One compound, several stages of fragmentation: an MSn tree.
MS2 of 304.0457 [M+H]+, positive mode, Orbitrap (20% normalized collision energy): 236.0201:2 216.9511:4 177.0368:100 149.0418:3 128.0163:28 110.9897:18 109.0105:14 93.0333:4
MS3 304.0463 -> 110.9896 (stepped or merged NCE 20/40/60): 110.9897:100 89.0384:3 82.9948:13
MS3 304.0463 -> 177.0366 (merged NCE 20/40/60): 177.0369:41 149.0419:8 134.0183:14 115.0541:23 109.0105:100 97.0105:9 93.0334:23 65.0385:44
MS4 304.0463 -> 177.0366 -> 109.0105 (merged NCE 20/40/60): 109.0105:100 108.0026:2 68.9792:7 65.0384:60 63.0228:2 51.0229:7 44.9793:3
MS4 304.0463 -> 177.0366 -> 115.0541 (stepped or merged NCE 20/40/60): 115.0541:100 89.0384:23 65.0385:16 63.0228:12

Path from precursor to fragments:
C15H14NO2S2+ -(C10H11NOS)-> C5H3OS+
C15H14NO2S2+ -(C5H5NOS)-> C10H9OS+ -(C4H4O)-> C6H5S+
C15H14NO2S2+ -(C5H5NOS)-> C10H9OS+ -(CH2OS)-> C9H7+
Formula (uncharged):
C15H13NO2S2
SMILES:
O=C(NCC(c1ccsc1)c1ccco1)c1cccs1
